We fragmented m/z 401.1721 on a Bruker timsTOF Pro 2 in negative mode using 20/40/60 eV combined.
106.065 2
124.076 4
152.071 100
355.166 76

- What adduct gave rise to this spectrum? [M+HCOO]-
- Formula: C20H24N2O4
- Annotate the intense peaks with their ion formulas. 355.166 C20H23N2O4-; 152.071 C8H10NO2-; 124.076 C7H10NO-
- List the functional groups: amide, imide, benzene ring
- Annotation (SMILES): O=C(CCN1C(=O)C2CCCCC2C1=O)NC1COc2ccccc2C1
